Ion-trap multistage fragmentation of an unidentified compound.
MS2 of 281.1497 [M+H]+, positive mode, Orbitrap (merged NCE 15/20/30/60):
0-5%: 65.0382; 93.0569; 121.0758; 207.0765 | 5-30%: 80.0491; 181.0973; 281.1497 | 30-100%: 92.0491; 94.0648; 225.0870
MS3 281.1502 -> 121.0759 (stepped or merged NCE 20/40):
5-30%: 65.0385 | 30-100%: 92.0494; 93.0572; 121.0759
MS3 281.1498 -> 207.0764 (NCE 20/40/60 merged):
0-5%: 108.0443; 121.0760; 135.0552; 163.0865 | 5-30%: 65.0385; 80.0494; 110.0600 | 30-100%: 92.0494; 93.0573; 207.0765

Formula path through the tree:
C14H21N2O4+ -(C7H12O4)-> C7H9N2+
C14H21N2O4+ -(C4H10O)-> C10H11N2O3+
Which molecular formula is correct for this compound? C14H20N2O4. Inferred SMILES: CC(C)(C)OC(=O)N(CCC(=O)O)Cc1cccnc1.
